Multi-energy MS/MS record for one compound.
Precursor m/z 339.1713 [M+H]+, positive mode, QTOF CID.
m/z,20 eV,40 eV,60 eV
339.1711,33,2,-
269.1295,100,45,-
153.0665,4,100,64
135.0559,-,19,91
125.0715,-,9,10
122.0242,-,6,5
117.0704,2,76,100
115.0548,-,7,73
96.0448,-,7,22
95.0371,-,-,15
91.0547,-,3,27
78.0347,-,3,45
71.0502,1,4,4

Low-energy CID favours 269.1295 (C16H17N2O2+), whereas high-energy CID favours 117.0704 (C9H9+).
{"formula": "C20H22N2O3", "smiles": "CN(C(=O)c1ccnc(OC2CCOC2)c1)C1Cc2ccccc2C1"}
